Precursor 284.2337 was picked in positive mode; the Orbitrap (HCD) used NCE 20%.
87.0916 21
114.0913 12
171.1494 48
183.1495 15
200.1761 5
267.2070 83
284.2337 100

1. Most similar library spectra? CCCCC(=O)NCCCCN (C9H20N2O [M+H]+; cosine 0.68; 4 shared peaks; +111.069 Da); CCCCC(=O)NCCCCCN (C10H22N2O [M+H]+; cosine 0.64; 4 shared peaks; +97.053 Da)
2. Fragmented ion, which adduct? [M+H]+
3. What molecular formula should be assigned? C15H29N3O2
4. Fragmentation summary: 267.2070 C15H27N2O2+, 171.1494 C9H19N2O+, 87.0916 C4H11N2+
5. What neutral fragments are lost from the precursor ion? H3N (ammonia) to 267.2070
6. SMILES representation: CC(C)CC(=O)N1CCN(C(=O)CCCCCN)CC1
